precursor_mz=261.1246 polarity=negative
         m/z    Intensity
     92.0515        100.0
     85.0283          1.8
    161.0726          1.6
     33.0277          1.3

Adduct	[M-H]-
Neutral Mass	262.1317
Candidate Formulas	C14H18N2O3 (+0.5 ppm), C7H18N8OS (-2.1 ppm), C9H19ClN6O (+3.8 ppm), C12H17F3N2O (+9.8 ppm), C14H18F4 (-9.9 ppm); 14 CHNOPSFCl formulas within 10 ppm
Formula	C14H18N2O3
Precursor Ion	C14H17N2O3-
Smiles	Cc1cncc(C(=O)N2CC(C(=O)O)CCC2C)c1
Name	6-methyl-1-(5-methylpyridine-3-carbonyl)piperidine-3-carboxylic acid
Instrument	Bruker timsTOF Pro 2
Collision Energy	60 eV
Ccs	164.8
